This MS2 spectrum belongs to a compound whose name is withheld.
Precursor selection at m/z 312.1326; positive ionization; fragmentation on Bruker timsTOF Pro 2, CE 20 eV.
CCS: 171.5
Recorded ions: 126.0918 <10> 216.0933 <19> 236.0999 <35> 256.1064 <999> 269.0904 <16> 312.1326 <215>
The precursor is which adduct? [M+H]+. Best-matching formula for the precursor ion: C15H17F3N3O+. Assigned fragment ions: 256.1064 C12H13F3N3+; 236.0999 C12H12F2N3+. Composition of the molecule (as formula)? C15H16F3N3O. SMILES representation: CCC(=O)N1CCN(c2ccc(C#N)cc2C(F)(F)F)CC1.
